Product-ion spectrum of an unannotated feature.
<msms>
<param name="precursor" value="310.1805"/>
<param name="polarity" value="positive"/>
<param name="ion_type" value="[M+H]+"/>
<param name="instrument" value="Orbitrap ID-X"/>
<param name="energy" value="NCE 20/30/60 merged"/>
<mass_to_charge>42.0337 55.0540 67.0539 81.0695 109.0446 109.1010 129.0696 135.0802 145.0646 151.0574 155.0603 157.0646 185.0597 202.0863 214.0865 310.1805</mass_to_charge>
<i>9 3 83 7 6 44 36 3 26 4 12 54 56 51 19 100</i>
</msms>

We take [M+H]+, so the intact neutral weighs 310.1805 - 1.0073 = 309.1732 Da.
11 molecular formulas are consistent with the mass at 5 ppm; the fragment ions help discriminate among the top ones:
C13H23N7S -1.1 ppm, 76%
C20H23NO2 +1.1 ppm, 95%
C15H26F3NS -1.9 ppm, 66%
C10H21F2N7O2 +2.4 ppm, 79%
Best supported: C20H23NO2, mass error +1.1 ppm, RDBE 10.
Formulas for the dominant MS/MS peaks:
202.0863 C12H12NO2+, loss of C8H12
185.0597 C12H9O2+, loss of C8H15N
157.0646 C11H9O+, loss of C9H15NO
109.1010 C8H13+, loss of C12H11NO2
67.0539 C5H7+, loss of C15H17NO2
We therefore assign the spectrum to C1(CCNC(=O)COc2ccc3ccccc3c2)=CCCCC1, a compound of formula C20H23NO2.
